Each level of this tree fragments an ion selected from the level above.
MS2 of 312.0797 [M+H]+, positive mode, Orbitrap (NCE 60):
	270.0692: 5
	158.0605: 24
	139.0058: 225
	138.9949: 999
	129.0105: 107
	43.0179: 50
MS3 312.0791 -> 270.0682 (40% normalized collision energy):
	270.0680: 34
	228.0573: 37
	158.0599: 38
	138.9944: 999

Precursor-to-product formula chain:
C18H15ClNO2+ -(C2H2O)-> C16H13ClNO+
Identify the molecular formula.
C18H14ClNO2
Compound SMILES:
CC(=O)c1c(C)c(C(=O)c2ccc(Cl)cc2)n2ccccc12
Which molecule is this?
1-[3-(4-chlorobenzoyl)-2-methyl-1-indolizinyl]ethanone
